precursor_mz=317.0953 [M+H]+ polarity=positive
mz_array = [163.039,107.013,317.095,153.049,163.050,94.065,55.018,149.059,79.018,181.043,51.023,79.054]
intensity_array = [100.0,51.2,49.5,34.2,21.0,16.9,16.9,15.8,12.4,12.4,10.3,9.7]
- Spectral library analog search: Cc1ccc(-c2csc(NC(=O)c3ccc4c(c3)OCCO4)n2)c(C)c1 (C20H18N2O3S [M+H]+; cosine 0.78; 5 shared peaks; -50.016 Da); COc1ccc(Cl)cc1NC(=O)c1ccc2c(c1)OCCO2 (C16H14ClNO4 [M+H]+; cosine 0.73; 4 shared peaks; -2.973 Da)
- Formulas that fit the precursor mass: C16H16N2O3S (-0.4 ppm), C13H20ClF3OS (+1.5 ppm), C9H22ClN4O2PS (-3.0 ppm), C11H16F4N2O2S (+3.7 ppm); 34 CHNOPSFCl formulas within 5 ppm
- Molecular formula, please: C16H16N2O3S
- Looking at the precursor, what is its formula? C16H17N2O3S+
- Annotate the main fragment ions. 181.043 C8H9N2OS+; 163.039 C9H7O3+; 153.049 C7H9N2S+; 149.059 C9H9O2+; 107.013 C6H3O2+; 79.054 C6H7+; 79.018 C5H3O+
- Calc. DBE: 10
- Canonical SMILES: O1CCOc2cc(C(=O)CSc3nc(C)cc(C)n3)ccc21
- Name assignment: 1-(2,3-dihydro-1,4-benzodioxin-6-yl)-2-[(4,6-dimethyl-2-pyrimidinyl)sulfanyl]ethanone
- Instrument: Orbitrap ID-X, MSn scans merged into one pseudo-MS2
- CE: NCE 20/30/40/60 merged
